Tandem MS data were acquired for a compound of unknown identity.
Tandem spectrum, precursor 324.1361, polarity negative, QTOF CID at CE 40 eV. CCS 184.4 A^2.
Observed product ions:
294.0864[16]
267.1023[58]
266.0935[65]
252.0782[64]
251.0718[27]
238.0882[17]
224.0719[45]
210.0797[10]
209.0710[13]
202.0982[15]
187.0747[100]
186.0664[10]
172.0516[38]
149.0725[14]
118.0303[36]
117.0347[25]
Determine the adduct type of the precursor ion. [M-H]-. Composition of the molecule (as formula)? C18H19N3O3. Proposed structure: COc1ccc(-c2cc(N(C)C(=O)c3cc(C)oc3C)n[nH]2)cc1.
